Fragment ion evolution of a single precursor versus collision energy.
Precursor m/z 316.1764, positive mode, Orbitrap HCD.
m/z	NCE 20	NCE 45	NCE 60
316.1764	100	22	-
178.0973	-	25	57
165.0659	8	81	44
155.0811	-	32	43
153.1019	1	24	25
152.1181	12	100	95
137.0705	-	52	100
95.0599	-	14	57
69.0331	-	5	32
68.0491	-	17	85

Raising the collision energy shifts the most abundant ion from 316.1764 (C16H22N5O2+) to 137.0705 (C7H9N2O+).
ADDUCT	[M+H]+
FRAGMENTS	178.0973 C9H12N3O+; 165.0659 C8H9N2O2+; 152.1181 C8H14N3+; 137.0705 C7H9N2O+; 95.0599 C5H7N2+; 69.0331 C4H5O+; 68.0491 C4H6N+
FORMULA	C16H21N5O2
SMILES	Cc1cnn(CC2CN(C(=O)Cn3cnc(C)c(C)c3=O)C2)c1
